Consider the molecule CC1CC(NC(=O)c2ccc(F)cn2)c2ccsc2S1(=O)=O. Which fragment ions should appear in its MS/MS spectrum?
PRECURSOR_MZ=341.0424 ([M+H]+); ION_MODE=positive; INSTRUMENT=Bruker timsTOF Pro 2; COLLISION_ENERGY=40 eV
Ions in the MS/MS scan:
abundant (above 30% of base peak): 124.0199 [C6H3FNO+],135.0270,136.0344 [C8H8S+],137.0420 [C8H9S+]
less abundant (5-30%): 91.0548,96.0248 [C5H3FN+],97.0110 [C5H5S+],103.0546,139.9753 [C6H4S2+],141.0466 [C6H6FN2O+],156.9784
low abundance (below 5%): 128.9831 [C5H5S2+]
